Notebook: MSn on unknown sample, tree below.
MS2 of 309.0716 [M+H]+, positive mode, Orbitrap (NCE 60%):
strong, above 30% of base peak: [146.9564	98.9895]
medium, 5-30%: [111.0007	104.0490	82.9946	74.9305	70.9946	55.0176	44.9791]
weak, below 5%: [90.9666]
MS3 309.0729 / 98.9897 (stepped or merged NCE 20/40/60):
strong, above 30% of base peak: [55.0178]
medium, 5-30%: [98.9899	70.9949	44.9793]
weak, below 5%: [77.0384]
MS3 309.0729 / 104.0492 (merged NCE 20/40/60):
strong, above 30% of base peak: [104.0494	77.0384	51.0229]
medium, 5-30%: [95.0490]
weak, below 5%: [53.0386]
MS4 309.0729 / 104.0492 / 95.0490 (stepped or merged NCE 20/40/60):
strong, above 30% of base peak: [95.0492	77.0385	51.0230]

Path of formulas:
C14H17N2O2S2+, minus C7H11NO2S2 gives C7H6N+
What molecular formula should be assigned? C14H16N2O2S2
Structure, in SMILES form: CCCN=C(NS(=O)(=O)c1cccs1)c1ccccc1
